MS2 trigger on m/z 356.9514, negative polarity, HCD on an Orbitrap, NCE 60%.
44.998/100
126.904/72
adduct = [M+HCOO]-
formula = C8H10ClIN2O
smiles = CC(CO)Nc1cc(I)c(Cl)cn1
